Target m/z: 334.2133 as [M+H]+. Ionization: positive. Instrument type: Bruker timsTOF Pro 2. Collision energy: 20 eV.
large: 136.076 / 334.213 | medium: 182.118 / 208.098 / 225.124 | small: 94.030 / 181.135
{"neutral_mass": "333.2052", "formula": "C18H27N3O3", "groups": "amide, piperidine", "smiles": "CC(C)n1cccc1C(=O)N1CCC(C2OCCC2C(N)=O)CC1"}
